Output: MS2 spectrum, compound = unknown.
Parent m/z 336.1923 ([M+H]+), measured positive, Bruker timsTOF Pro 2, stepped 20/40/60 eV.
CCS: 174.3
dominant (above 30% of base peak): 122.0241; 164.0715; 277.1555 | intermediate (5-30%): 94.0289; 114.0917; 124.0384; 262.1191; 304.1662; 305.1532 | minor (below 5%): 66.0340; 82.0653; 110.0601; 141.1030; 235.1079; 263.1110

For [M+H]+ the neutral molecule weighs 336.1923 - 1.0073 = 335.1850.
Elemental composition C17H25N3O4 (+1.5 ppm, RDBE 7), picked from 27 formulas within 10 ppm.
Peak-by-peak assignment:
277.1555 C15H21N2O3+, loss of C2H5NO
164.0715 C9H10NO2+, loss of C8H16N2O2
122.0241 C6H4NO2+, loss of C11H22N2O2
114.0917 C6H12NO+, loss of C11H14N2O3
94.0289 C5H4NO+, loss of C12H22N2O3
Annotated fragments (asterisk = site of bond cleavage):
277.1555 *C1(COC)CCCN1C(=O)c1cccnc1OC(C)C
164.0715 *C(=O)c1cccnc1OC(C)C
122.0241 *Oc1ncccc1C(*)=O
114.0917 *N1CCCC1(*)COC
Output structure CNC(=O)C1(COC)CCCN1C(=O)c1cccnc1OC(C)C, formula C17H25N3O4.
